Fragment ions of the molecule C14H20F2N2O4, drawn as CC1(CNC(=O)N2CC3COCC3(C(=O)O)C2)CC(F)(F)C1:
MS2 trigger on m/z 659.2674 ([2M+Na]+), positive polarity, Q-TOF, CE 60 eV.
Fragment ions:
s (30-100%): 135.045,152.069,169.095 | m (5-30%): 165.103,174.058,245.091
CCS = 235.1
